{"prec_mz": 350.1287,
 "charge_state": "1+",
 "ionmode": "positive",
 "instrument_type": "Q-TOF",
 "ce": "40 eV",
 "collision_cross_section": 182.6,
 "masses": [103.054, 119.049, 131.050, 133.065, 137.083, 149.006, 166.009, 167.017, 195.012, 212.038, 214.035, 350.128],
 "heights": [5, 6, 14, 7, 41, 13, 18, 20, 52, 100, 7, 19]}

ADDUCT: [M+H]+
FORMULA: C15H19N5O3S
GROUPS: amide; sulfonamide; benzene ring
SMILES: Cc1cc(C(=O)N2CCn3c(C)nnc3C2)cc(S(N)(=O)=O)c1C
